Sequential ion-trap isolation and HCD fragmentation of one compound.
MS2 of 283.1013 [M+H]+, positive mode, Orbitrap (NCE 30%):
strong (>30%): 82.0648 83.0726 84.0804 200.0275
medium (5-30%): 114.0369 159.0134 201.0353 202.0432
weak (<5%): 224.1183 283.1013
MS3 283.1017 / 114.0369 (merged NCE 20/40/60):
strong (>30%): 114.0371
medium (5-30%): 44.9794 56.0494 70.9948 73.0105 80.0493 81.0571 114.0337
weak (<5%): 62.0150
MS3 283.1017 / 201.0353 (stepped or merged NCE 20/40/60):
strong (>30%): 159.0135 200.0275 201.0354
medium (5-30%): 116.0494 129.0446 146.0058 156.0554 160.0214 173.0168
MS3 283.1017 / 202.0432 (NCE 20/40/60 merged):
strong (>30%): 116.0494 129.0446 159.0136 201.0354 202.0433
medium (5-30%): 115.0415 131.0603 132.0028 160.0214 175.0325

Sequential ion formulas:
C15H15N4S+, minus C5H8N gives C10H7N3S+
C15H15N4S+, minus C5H7N gives C10H8N3S+
So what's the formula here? C15H14N4S. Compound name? Remodelin. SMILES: N#Cc1ccc(-c2csc(NN=C3CCCC3)n2)cc1.
